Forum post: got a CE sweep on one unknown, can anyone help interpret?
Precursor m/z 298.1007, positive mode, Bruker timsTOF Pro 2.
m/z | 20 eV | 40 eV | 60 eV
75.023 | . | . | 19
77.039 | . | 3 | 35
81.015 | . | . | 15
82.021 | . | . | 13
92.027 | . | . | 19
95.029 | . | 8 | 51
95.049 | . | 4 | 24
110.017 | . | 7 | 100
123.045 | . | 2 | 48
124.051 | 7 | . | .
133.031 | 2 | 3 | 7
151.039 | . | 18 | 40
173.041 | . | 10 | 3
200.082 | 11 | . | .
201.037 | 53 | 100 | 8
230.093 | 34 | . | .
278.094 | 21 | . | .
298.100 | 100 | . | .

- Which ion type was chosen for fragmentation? [M+H]+
- What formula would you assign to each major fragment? 278.094 C13H13FN3O3+, 201.037 C9H7F2O3+, 200.082 C11H10N3O+, 173.041 C8H7F2O2+, 151.039 C8H7O3+, 123.045 C7H7O2+, 95.049 C6H7O+, 77.039 C6H5+
- Molecular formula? C13H13F2N3O3
- 2D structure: COc1ccc(C(=O)Nc2cnn(C)c2)cc1OC(F)F
- What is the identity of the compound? 3-(difluoromethoxy)-4-methoxy-N-(1-methyl-1H-pyrazol-4-yl)benzamide
